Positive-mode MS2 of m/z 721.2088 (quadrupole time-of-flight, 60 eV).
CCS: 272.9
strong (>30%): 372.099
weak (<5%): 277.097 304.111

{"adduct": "[2M+Na]+", "formula": "C16H19N3O4S", "precursor_ion": "C32H38N6NaO8S2+", "smiles": "CC1(C(=O)O)CCCC1NS(=O)(=O)c1cnn(-c2ccccc2)c1"}
